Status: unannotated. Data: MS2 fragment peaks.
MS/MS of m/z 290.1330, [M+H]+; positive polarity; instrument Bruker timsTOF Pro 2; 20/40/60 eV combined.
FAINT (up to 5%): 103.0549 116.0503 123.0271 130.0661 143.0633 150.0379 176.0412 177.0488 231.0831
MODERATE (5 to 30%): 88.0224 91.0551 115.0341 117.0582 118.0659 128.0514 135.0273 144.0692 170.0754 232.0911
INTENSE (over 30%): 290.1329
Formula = C15H19N3OS
Smiles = N1(c2nc(CC)ns2)CC(c2ccccc2)OCC1C
